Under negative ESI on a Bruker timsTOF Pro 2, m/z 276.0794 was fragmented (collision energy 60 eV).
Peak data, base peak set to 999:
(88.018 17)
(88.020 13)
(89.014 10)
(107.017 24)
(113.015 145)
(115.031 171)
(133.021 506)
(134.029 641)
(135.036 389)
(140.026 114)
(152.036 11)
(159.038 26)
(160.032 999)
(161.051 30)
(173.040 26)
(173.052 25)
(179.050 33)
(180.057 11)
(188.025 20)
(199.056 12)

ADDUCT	[M-H]-
PRECURSOR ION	C13H11FN3O3-
FRAGMENTS	160.032 C8H3FN3-; 140.026 C8H2N3-; 135.036 C7H4FN2-; 134.029 C7H3FN2-; 133.021 C7H2FN2-
FORMULA	C13H12FN3O3
SMILES	c1(F)cc(C(=O)NC2(C(=O)OC)CC2)c2nc[nH]c2c1
